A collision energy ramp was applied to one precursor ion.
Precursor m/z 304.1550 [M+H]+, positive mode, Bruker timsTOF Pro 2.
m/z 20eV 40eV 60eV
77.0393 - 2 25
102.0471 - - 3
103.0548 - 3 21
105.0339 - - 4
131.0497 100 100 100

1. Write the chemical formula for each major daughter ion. 131.0497 C9H7O+, 103.0548 C8H7+, 77.0393 C6H5+
2. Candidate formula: C17H21NO4
3. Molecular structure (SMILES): O=C(O)C(CNCc1cc2ccccc2o1)C1CCOCC1
